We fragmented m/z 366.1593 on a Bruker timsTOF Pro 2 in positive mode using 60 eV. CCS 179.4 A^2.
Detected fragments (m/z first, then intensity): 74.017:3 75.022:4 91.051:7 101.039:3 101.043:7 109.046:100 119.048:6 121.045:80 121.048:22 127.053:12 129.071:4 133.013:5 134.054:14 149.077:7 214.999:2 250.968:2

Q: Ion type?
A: [M+Na]+
Q: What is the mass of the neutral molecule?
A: 343.1696
Q: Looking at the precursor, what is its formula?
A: C19H22FN3NaO2+
Q: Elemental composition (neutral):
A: C19H22FN3O2
Q: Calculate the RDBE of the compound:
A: 10
Q: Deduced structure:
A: CC(=O)N1CCCC(c2nc(C3(c4ccc(F)cc4)CCC3)no2)C1
